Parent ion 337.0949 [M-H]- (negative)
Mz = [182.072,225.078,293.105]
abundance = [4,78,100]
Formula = C17H14N4O4
Precursor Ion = C17H13N4O4-
Smiles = O=C(O)c1ccc(C(=O)Nc2cccc(-c3nc(C4CC4)n[nH]3)c2)o1
Instrument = Bruker timsTOF Pro 2
Collision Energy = 20/40/60 eV combined
Ccs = 179.0
